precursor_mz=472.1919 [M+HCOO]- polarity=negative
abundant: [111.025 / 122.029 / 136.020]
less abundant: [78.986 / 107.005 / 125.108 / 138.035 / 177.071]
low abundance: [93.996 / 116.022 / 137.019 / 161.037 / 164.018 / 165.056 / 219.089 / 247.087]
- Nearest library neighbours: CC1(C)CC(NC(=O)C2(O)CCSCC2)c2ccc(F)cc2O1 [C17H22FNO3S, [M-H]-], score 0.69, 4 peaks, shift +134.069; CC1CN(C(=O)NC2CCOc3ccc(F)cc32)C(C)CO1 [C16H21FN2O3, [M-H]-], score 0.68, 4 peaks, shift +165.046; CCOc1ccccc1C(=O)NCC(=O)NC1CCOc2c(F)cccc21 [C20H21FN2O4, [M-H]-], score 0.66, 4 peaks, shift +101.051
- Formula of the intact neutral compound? C20H30FN3O4S
- What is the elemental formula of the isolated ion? C21H31FN3O6S-
- Precursor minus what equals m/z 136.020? C14H28N2O5S
- Translate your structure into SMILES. CCN(C1CCN(C(=O)NC2CC(C)(C)Oc3cc(F)ccc32)CC1)S(C)(=O)=O
- Instrument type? Bruker timsTOF Pro 2
- Which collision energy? 60 eV
- Collision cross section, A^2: 213.4
